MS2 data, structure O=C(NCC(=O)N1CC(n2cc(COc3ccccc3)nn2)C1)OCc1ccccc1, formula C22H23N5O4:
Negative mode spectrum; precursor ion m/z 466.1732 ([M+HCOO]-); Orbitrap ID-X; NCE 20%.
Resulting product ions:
mz,intensity,formula
44.998,80,CHO2-
93.034,36,C6H5O-
111.020,100,C4H3N2O2-
162.068,4,C8H8N3O-
174.067,79,C9H8N3O-
190.062,16,
312.111,47,C15H14N5O3-
